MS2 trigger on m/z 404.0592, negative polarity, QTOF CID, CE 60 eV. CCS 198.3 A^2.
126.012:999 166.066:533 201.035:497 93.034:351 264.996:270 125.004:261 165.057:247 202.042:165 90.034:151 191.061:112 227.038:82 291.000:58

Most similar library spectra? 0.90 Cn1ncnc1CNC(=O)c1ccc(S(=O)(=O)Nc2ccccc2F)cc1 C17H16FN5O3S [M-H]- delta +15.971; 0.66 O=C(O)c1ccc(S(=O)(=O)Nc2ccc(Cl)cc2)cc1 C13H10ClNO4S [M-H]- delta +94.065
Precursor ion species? [M-H]-
Suggest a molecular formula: C17H16ClN5O3S
Does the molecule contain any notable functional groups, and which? amide; aniline nitrogen; sulfonamide; benzene ring; aryl chloride
SMILES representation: Cn1ncnc1CNC(=O)c1ccc(S(=O)(=O)Nc2ccccc2Cl)cc1
